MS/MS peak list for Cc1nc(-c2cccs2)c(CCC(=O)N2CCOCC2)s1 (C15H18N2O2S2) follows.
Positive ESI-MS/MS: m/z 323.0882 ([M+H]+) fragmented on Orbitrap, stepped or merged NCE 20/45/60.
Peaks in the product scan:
Major (above 30% of base peak): 152.983; 194.009 [C9H8NS2+]; 198.037; 323.088 [C15H19N2O2S2+]
Moderate (5-30%): 70.029 [C3H4NO+]; 81.033 [C5H5O+]; 88.075 [C4H10NO+]; 199.045; 200.053; 226.032; 236.020 [C11H10NOS2+]; 255.058
Minor (below 5%): 70.065 [C4H8N+]; 114.055 [C5H8NO2+]; 135.026; 166.998; 167.073; 194.993; 244.972
